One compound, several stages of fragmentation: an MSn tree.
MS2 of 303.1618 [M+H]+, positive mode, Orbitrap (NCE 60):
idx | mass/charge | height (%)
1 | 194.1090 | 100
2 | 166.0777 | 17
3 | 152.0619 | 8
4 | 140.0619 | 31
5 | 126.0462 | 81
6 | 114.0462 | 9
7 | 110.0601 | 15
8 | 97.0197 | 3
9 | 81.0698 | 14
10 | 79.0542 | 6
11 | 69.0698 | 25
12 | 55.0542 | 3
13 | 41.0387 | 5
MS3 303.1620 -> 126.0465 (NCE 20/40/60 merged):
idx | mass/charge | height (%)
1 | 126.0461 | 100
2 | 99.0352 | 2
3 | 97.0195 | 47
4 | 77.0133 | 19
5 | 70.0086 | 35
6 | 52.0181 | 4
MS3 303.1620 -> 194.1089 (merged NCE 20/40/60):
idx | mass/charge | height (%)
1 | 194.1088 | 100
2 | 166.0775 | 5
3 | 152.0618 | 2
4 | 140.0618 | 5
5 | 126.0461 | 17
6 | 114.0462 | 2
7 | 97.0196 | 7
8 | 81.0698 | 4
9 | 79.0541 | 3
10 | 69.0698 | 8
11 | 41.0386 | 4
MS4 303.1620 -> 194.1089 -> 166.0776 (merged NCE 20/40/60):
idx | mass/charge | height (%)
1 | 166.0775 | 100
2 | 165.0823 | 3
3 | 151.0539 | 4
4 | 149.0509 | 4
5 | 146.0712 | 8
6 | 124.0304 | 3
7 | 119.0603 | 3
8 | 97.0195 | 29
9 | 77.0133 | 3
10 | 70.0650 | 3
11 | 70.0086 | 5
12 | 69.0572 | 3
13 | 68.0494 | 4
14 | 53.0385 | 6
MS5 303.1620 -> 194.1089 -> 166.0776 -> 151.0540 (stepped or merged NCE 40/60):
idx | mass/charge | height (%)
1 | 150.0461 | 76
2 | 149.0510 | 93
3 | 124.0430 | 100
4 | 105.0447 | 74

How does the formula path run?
C16H20FN4O+ -(C11H15NO)-> C5H5FN3+
C16H20FN4O+ -(C6H7NO)-> C10H13FN3+ -(C2H4)-> C8H9FN3+ -(CH3)-> C7H6FN3+
Elemental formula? C16H19FN4O. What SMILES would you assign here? c1cc(OCC2CCN(c3ncncc3F)CC2)c(C)cn1. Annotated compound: 5-fluoro-4-(4-{[(3-methylpyridin-4-yl)oxy]methyl}piperidin-1-yl)pyrimidine.
